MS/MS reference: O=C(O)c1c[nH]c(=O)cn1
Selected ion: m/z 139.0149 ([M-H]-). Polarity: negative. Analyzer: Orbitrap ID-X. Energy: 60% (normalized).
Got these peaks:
{"msms": [[40.0189, 20], [41.9982, 100], [44.0138, 7], [50.0032, 40], [65.0141, 32], [67.0298, 83], [68.0138, 22], [95.0247, 45]]}
